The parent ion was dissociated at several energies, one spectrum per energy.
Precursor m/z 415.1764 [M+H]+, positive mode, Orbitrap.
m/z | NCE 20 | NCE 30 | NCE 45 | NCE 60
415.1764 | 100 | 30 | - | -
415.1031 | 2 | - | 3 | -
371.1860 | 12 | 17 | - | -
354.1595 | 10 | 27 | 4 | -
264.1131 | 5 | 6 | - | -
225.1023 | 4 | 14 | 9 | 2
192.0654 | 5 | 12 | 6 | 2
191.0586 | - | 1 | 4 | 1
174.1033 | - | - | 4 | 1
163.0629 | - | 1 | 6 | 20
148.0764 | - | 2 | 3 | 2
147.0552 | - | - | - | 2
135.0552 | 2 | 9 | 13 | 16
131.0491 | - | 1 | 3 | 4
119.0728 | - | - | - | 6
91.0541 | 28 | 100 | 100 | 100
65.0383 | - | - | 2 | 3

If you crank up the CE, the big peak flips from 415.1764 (C24H23N4O3+) to 91.0541 (C7H7+).
1. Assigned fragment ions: 371.1860 C23H23N4O+, 192.0654 C10H10NO3+, 163.0629 C9H9NO2+, 91.0541 C7H7+
2. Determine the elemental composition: C24H22N4O3
3. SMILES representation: CC(NC(=O)OCc1ccccc1)c1ccc(C(=O)Nc2ccnc3[nH]ccc23)cc1
